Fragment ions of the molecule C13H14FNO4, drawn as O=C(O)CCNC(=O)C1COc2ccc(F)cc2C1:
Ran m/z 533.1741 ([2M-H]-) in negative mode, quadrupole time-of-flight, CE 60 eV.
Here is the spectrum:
88.0402  21
149.0397  4
151.0564  96
164.0519  8
176.0502  8
194.0621  100
266.0833  7
CCS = 219.1
